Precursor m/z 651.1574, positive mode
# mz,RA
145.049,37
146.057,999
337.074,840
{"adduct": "[2M+Na]+", "formula": "C15H14N4O2S", "precursor_ion": "C30H28N8NaO4S2+", "instrument": "Bruker timsTOF Pro 2", "collision_energy": "60 eV", "ccs": "245.6"}
